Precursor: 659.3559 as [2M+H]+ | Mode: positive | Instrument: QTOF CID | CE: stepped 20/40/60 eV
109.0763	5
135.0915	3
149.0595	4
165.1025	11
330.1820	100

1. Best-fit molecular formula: C18H23N3O3
2. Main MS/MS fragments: 330.1820 C18H24N3O3+; 165.1025 C9H13N2O+; 149.0595 C9H9O2+; 109.0763 C6H9N2+
3. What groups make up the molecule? amide; methoxy; benzene ring; imidazole
4. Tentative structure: c1cc(COC)cc(C(=O)NC2CCOC(c3cncn3C)C2)c1
